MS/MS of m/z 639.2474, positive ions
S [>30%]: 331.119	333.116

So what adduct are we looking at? [2M+Na]+. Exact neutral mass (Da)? 308.1292. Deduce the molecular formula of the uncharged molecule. C16H21ClN2O2. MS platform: Bruker timsTOF Pro 2. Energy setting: 20 eV. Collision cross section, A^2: 238.6.
